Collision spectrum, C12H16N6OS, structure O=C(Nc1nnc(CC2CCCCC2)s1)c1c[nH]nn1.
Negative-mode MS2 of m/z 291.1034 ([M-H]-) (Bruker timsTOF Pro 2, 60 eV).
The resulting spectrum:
# >30%
79.019 136.027
# 5-30%
65.998 66.009 [C2N3-] 68.027 [C2H2N3-] 72.988 93.022 [C3HN4-] 94.009 108.021 135.092
# <5%
65.014 84.987 [C2HN2S-]
Ion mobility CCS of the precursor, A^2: 174.5
